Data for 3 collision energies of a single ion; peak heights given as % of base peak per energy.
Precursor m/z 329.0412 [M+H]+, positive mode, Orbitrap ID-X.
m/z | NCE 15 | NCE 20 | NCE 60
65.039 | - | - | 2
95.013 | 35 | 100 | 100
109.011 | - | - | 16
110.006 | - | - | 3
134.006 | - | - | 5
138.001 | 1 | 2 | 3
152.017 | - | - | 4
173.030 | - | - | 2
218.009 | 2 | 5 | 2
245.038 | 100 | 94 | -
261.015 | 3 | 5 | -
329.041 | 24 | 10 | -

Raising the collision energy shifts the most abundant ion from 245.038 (C12H9N2O2S+) to 95.013 (C5H3O2+).
Q: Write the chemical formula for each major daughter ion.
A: 245.038 C12H9N2O2S+; 109.011 C6H5S+; 95.013 C5H3O2+
Q: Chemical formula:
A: C16H12N2O2S2
Q: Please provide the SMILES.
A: O=C(c1ccco1)N1N=C(c2cccs2)CC1c1cccs1
